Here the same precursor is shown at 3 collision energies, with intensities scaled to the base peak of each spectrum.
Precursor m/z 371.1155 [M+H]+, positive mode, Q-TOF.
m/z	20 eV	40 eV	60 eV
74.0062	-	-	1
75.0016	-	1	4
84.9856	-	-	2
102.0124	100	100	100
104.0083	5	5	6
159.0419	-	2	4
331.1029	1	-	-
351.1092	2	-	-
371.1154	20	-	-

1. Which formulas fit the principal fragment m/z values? 102.0124 C2H4N3S+
2. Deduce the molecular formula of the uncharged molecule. C16H17F3N4OS
3. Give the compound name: 1-(1,3,4-thiadiazol-2-yl)-3-({1-[3-(trifluoromethyl)phenyl]cyclopentyl}methyl)urea
4. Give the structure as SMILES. O=C(NCC1(c2cccc(C(F)(F)F)c2)CCCC1)Nc1nncs1
